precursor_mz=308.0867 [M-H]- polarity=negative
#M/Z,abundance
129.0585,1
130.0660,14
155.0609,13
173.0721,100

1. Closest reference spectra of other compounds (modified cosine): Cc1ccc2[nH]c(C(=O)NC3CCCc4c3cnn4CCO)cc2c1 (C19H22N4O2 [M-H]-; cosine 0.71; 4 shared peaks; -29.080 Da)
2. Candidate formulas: C17H15N3OS (+1.3 ppm), C9H19N5O3S2 (+3.4 ppm), C12H15F4N3S (+5.5 ppm); 48 CHNOPSFCl formulas within 10 ppm
3. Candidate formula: C17H15N3OS
4. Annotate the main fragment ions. 130.0660 C9H8N-
5. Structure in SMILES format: Cc1ccc(C)c(C(=O)Nc2nc(-c3ccccc3)ns2)c1
6. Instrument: Bruker timsTOF Pro 2
7. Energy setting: 60 eV
8. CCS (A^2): 177.8
